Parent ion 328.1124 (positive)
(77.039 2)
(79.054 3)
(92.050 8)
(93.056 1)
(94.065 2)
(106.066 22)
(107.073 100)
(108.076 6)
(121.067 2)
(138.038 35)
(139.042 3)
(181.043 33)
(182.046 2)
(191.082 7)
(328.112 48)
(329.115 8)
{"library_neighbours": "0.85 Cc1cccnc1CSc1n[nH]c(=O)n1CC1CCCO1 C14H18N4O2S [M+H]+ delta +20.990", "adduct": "[M+H]+", "candidate_formulas": "C14H18FN3O3S (-0.5 ppm), C12H20F2NO5P (+1.2 ppm), C17H17N3O2S (+3.0 ppm), C11H19ClF5NO2 (+8.2 ppm); 58 CHNOPSFCl formulas within 10 ppm", "formula": "C17H17N3O2S", "precursor_ion": "C17H18N3O2S+", "fragments": "181.043 C8H9N2OS+, 138.038 C7H8NS+, 107.073 C7H9N+", "groups": "methoxy; thioether; benzene ring; pyridine", "smiles": "COc1cccc(Cc2nnc(SCc3cncc(C)c3)o2)c1", "instrument": "Bruker timsTOF Pro 2", "collision_energy": "stepped 20/40/60 eV", "ccs": "169.7"}
